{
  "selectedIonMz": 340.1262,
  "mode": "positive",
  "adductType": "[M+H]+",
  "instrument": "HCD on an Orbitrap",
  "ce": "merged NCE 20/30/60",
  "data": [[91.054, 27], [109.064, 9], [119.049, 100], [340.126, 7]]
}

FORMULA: C16H16F3N3O2
SMILES: Cc1ccccc1C(=O)N1CCCC(c2nnc(C(F)(F)F)o2)C1
